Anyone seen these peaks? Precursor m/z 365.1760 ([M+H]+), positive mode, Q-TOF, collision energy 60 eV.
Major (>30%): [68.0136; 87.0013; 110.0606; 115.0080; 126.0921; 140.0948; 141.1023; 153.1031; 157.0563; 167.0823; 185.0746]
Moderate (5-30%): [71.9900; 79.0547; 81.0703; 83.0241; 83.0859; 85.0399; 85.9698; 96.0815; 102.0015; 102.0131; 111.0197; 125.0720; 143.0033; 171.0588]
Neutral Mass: 364.1681
Precursor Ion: C16H25N6O2S+
Fragments: 185.0746 C8H13N2OS+; 167.0823 C8H11N2O2+; 157.0563 C5H9N4S+; 153.1031 C8H13N2O+; 141.1023 C7H13N2O+; 126.0921 C7H12NO+; 115.0080 C2H3N4S+; 110.0606 C6H8NO+
Formula: C16H24N6O2S
Rdbe: 8
Groups: amide, thioether
Smiles: CC(C)(C)c1cc(NC(=O)CSc2nnnn2C2CCCCC2)on1
